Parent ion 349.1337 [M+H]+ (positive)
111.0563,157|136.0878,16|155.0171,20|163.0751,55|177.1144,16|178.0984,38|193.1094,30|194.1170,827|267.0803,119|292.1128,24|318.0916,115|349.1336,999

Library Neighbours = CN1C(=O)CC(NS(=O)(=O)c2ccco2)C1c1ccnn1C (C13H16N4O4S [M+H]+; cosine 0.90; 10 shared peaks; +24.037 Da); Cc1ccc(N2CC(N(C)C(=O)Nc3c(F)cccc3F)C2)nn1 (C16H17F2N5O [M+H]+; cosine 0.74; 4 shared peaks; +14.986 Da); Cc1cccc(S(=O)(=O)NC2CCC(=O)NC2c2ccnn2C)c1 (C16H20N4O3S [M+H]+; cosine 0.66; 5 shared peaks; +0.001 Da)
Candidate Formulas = C16H20N4O3S (+2.3 ppm), C14H22FN2O5P (+4.0 ppm), C12H26ClFN2O4S (-6.2 ppm), C13H26F2O4S2 (+6.8 ppm), C16H17FN4O4 (+8.7 ppm); 86 CHNOPSFCl formulas within 10 ppm
Formula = C16H20N4O3S
Fragments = 318.0916 C15H16N3O3S+; 267.0803 C12H15N2O3S+; 111.0563 C5H7N2O+
Neutral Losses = CH5N (methylamine) to 318.0916
Groups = lactam, sulfonamide, benzene ring, pyrazole
Smiles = Cc1cccc(S(=O)(=O)NC2CC(=O)N(C)C2c2ccnn2C)c1
Instrument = Bruker timsTOF Pro 2
Collision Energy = 20 eV
Ccs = 183.7
